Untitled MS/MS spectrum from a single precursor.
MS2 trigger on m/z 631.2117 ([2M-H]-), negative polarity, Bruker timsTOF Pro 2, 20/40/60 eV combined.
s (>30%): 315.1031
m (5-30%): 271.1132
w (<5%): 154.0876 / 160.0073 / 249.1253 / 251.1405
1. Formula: C13H20N2O5S
2. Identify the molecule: (3R,4R)-4-cyclopropyl-1-[2-(1,1-dioxo-1lambda6,2-thiazolidin-2-yl)acetyl]pyrrolidine-3-carboxylic acid
3. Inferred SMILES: O=C(O)C1CN(C(=O)CN2CCCS2(=O)=O)CC1C1CC1
